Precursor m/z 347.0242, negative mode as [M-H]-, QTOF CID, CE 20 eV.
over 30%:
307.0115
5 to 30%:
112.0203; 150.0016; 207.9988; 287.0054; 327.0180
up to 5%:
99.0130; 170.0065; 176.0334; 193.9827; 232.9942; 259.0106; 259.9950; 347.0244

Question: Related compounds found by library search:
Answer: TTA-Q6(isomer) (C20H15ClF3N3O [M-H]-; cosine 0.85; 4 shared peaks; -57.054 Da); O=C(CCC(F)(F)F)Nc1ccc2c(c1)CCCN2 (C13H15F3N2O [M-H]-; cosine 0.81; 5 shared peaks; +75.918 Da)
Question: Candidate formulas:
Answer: C14H12ClF3N2OS (+1.1 ppm), C14H6F2N4O5 (+2.4 ppm), C13H11ClF2N2O5 (-2.8 ppm), C12H6ClFN8O2 (+8.2 ppm); 136 CHNOPSFCl formulas within 10 ppm
Question: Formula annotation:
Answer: C14H12ClF3N2OS
Question: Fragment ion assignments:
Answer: 327.0180 C14H10ClF2N2OS-, 307.0115 C14H9ClFN2OS-, 287.0054 C14H8ClN2OS-, 207.9988 C10H7ClNS-, 112.0203 C5H3FNO-
Question: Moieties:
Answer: amide, benzene ring, thiazole, trifluoromethyl, aryl chloride
Question: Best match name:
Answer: N-{[2-(4-chlorophenyl)-1,3-thiazol-5-yl]methyl}-4,4,4-trifluorobutanamide
Question: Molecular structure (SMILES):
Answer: O=C(CCC(F)(F)F)NCc1cnc(-c2ccc(Cl)cc2)s1
